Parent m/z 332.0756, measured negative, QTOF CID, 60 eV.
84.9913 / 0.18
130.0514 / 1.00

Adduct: [M-H]-
Formula: C14H14F3NO5
Precursor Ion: C14H13F3NO5-
Smiles: O=C(O)C1CN(C(=O)Cc2ccc(OC(F)(F)F)cc2)CCO1
Name: 4-{2-[4-(trifluoromethoxy)phenyl]acetyl}morpholine-2-carboxylic acid
